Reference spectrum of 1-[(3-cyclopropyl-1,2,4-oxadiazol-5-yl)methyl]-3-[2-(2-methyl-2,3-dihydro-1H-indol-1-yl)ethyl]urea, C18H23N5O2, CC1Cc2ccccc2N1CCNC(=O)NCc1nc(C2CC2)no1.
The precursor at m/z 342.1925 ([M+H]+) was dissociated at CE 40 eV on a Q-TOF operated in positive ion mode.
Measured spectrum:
dominant, above 30% of base peak: [99.056 [C4H7N2O+]]
intermediate, 5-30%: [118.065 [C8H8N+]	127.050	133.089 [C9H11N+]	160.112 [C11H14N+]	203.118 [C12H15N2O+]	209.104 [C9H13N4O2+]]
minor, below 5%: [131.073 [C9H9N+]	132.081 [C9H10N+]	134.096 [C9H12N+]	144.081 [C10H10N+]	145.089 [C10H11N+]]
